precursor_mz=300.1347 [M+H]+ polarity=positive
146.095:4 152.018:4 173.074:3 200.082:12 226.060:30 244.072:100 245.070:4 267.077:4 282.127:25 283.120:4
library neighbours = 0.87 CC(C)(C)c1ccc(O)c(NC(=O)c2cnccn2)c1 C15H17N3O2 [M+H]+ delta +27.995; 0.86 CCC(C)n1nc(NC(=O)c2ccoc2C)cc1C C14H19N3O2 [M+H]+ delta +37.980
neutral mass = 299.1270
formula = C16H17N3O3
precursor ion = C16H18N3O3+
smiles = c1nc(C(=O)O)cnc1C(=O)Nc1ccc(C(C)(C)C)cc1
instrument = Bruker timsTOF Pro 2
collision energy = 20 eV
ccs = 179.3
